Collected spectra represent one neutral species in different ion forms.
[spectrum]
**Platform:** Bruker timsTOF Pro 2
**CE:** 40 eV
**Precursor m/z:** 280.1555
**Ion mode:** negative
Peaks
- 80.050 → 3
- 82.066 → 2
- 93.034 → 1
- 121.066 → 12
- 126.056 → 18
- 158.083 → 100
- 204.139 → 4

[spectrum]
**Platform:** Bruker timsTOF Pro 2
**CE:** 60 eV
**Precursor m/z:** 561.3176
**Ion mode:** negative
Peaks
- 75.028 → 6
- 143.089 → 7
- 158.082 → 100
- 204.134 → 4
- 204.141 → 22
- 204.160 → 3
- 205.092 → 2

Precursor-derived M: 281.1628 from 280.1555 as [M-H]-, 281.1624 from 561.3176 as [2M-H]-.
{"formula": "C15H23NO4", "fragments": "from the [2M-H]- precursor, 204.141 C13H18NO-; 158.082 C7H12NO3-", "smiles": "C1CCC=C(CC(=O)N2CC(OC)CC2CC(=O)O)C1", "name": "2-{1-[2-(cyclohex-1-en-1-yl)acetyl]-4-methoxypyrrolidin-2-yl}acetic acid"}
